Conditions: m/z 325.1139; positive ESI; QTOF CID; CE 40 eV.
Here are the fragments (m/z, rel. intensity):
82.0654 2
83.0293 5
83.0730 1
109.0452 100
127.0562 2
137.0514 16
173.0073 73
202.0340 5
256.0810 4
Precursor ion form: [M+H]+. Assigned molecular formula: C14H17FN4O2S. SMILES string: Cc1cc(S(=O)(=O)N2CCCC(n3ccnn3)C2)ccc1F.
